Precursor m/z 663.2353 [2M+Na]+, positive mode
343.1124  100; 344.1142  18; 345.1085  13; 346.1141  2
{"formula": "C13H24N2O3S2", "instrument": "Bruker timsTOF Pro 2", "collision_energy": "40 eV", "ccs": "249.2"}
